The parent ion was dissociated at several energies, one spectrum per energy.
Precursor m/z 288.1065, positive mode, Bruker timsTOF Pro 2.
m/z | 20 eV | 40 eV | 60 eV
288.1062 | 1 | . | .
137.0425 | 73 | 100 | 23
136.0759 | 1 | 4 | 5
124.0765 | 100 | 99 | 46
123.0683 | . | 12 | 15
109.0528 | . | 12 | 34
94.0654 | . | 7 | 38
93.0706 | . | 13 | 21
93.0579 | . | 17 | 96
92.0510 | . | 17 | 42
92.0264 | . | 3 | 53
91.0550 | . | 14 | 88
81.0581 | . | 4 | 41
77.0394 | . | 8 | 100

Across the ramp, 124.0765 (C7H10NO+) is the base peak at the low end and 77.0394 (C6H5+) at the high end.
Adduct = [M+H]+
Fragments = 137.0425 C8H9S+, 124.0765 C7H10NO+, 123.0683 C7H9NO+, 109.0528 C6H7NO+, 94.0654 C6H8N+, 93.0706 C7H9+, 93.0579 C6H7N+, 92.0510 C6H6N+
Formula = C16H17NO2S
Smiles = COc1cccc(NC(=O)CSc2ccc(C)cc2)c1
